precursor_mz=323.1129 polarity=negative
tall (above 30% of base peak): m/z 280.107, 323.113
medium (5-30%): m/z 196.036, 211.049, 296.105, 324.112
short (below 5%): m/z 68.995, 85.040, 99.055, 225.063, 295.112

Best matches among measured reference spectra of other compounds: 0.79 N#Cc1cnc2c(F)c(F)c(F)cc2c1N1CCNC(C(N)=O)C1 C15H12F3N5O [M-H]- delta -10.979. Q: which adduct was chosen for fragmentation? [M-H]-. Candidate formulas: C15H15F3N4O (+1.2 ppm), C16H24Cl2F2 (-6.6 ppm), C17H18F2O4 (+8.8 ppm); 56 CHNOPSFCl formulas within 10 ppm. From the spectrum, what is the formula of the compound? C15H15F3N4O. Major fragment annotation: 296.105 C14H13F3N3O-; 280.107 C14H13F3N3-; 225.063 C11H8F3N2-; 211.049 C10H6F3N2-; 99.055 C4H7N2O-. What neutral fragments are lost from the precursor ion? CHN (hydrogen cyanide) to 296.105; CHNO (isocyanic acid) to 280.107. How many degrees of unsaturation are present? 9. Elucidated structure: N1(c2cc(C(F)(F)F)nc3ccccc23)CCNC(C(N)=O)C1. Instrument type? Bruker timsTOF Pro 2. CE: stepped 20/40/60 eV. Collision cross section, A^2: 170.6.
